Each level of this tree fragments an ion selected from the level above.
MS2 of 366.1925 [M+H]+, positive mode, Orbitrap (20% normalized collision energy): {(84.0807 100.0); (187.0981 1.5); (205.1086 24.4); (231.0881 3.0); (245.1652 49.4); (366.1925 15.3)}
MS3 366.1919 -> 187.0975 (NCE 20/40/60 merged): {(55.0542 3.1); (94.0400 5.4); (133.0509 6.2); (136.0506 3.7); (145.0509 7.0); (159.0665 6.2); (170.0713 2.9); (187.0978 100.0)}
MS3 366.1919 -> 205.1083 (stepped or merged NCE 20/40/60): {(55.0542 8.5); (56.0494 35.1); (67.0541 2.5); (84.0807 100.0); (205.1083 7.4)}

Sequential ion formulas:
C20H24N5O2+ -(C10H13NO2)-> C10H11N4+
C20H24N5O2+ -(C10H11NO)-> C10H13N4O+
formula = C20H23N5O2
smiles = N1(C(=O)NCCCc2ccccc2)CCCC(Oc2nccnc2C#N)C1
